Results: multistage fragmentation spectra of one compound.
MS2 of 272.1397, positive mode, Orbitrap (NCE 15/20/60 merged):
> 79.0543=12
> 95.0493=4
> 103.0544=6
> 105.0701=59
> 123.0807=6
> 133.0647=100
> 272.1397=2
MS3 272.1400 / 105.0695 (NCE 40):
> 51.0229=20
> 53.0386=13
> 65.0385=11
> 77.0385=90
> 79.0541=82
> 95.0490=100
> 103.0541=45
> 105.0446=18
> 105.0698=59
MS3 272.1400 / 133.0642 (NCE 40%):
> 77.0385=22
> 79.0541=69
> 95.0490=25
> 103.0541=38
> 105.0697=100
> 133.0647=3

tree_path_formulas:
C15H18N3O2+, minus C7H9N3O2 gives C8H9+
C15H18N3O2+, minus C6H9N3O gives C9H9O+
Adduct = [M+H]+
Formula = C15H17N3O2
Smiles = Cc1cccc(C(=O)NCc2noc(C3CC3)n2)c1C
